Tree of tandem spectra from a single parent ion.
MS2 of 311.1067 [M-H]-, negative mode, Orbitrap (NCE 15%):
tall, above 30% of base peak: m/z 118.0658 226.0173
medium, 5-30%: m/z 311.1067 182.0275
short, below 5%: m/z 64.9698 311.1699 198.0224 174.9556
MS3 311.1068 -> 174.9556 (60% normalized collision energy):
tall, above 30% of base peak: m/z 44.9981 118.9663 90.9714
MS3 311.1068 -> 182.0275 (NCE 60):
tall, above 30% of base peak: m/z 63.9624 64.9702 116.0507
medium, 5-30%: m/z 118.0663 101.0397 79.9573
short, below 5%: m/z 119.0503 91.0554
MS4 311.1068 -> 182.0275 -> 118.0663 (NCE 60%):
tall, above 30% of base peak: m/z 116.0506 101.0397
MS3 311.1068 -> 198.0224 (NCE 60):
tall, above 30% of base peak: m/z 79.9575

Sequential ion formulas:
C14H19N2O4S- -(C6H11NO2)-> C8H8NO2S- -(O2S)-> C8H8N-
C14H19N2O4S- -(C6H11NO)-> C8H8NO3S-
- What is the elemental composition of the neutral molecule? C14H20N2O4S
- Molecular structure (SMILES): C1CCN(S(=O)(=O)NC(Cc2ccccc2)C(=O)O)C1C
